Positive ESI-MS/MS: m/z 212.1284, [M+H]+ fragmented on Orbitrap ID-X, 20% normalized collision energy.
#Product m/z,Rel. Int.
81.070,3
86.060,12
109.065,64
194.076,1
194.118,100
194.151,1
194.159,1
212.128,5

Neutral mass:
211.1208
Which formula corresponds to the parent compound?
C11H17NO3
Proposed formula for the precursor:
C11H18NO3+
Which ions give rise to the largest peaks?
194.118 C11H16NO2+, 109.065 C7H9O+, 86.060 C4H8NO+
Total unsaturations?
4
Structure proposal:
O=C(O)C1CCCCC1N1CCCC1=O
